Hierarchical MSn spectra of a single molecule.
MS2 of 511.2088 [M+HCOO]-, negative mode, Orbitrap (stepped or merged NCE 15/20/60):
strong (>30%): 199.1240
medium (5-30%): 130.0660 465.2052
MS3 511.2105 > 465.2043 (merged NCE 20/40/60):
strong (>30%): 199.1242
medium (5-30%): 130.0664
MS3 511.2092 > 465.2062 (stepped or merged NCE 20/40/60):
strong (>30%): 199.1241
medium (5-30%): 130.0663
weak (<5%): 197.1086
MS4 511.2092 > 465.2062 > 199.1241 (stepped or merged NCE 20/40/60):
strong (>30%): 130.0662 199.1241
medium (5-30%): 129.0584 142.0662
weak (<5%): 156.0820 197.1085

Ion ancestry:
C28H27N6O4- -(CH2O2)-> C27H25N6O2- -(C14H10N4O2)-> C13H15N2-
formula: C27H26N6O2
smiles: O=C(Nc1cccc(Cn2nc3ccccn3c2=O)c1)N1CCCC(c2cc3ccccc3[nH]2)C1
